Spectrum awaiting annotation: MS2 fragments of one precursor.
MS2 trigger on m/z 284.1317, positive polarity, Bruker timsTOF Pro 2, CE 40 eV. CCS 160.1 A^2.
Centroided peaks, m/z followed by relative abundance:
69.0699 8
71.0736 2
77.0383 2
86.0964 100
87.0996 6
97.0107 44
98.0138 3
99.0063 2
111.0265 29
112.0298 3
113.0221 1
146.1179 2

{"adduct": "[M+H]+", "formula": "C14H21NO3S", "smiles": "COC(=O)C(NC(=O)CCc1ccsc1)C(C)(C)C"}
